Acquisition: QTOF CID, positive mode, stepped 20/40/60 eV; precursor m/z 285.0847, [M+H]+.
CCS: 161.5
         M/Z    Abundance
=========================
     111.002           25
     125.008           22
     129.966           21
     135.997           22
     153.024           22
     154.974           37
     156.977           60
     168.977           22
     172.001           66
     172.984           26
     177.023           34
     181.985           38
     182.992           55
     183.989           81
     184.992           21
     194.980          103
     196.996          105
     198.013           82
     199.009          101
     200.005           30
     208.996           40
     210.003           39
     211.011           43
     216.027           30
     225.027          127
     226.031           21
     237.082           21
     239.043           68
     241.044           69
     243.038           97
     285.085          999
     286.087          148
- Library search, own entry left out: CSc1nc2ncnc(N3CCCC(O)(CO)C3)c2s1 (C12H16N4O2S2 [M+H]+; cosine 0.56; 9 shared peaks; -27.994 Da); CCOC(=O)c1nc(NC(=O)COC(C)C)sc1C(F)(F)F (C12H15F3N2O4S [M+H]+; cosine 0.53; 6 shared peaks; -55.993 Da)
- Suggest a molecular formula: C11H16N4OS2
- What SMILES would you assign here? c12sc(SC)nc1ncnc2N(CCC)CCO
